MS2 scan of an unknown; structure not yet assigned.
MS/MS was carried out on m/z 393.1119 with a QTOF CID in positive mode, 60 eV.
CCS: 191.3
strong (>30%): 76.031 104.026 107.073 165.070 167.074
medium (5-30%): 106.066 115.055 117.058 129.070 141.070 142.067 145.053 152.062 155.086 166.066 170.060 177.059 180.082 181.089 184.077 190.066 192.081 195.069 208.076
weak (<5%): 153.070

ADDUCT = [M+H]+
PRECURSOR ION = C18H21N2O6S+
FRAGMENTS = 170.060 C11H8NO+; 145.053 C9H7NO+; 117.058 C8H7N+; 107.073 C7H9N+; 106.066 C7H8N+; 104.026 C7H4O+; 76.031 C6H4+
FORMULA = C18H20N2O6S
SMILES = COC(=O)C(CO)NC(=O)c1cccc(S(=O)(=O)Nc2cccc(C)c2)c1
NAME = methyl (2S)-3-hydroxy-2-({3-[(3-methylphenyl)sulfamoyl]phenyl}formamido)propanoate
